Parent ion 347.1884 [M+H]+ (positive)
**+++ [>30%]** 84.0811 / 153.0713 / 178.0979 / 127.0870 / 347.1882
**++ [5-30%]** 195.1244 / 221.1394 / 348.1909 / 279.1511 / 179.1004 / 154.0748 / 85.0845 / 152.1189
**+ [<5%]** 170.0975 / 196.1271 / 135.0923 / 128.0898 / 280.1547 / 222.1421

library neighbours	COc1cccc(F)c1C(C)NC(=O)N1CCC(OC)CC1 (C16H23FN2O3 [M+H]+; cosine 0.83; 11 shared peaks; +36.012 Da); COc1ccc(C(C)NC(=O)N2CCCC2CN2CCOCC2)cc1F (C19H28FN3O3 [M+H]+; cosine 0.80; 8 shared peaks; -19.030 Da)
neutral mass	346.1805
formula	C18H23FN4O2
fragments	195.1244 C9H15N4O+, 178.0979 C9H12N3O+, 153.0713 C9H10FO+, 127.0870 C6H11N2O+, 84.0811 C5H10N+
rdbe	9
smiles	COc1cccc(F)c1C(C)NC(=O)N1CCCCC1c1cn[nH]c1
name	N-[1-(2-fluoro-6-methoxyphenyl)ethyl]-2-(1H-pyrazol-4-yl)piperidine-1-carboxamide
instrument	Bruker timsTOF Pro 2
collision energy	20 eV
ccs	179.1
